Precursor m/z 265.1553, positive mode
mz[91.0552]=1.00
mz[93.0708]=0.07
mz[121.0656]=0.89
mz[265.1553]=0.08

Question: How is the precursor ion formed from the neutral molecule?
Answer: [M+H]+
Question: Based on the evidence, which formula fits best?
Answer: C14H20N2O3
Question: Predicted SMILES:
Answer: COc1ccccc1CN(C)C(=O)C1CNCCO1
Question: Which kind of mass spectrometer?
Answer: Bruker timsTOF Pro 2
Question: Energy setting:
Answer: stepped 20/40/60 eV
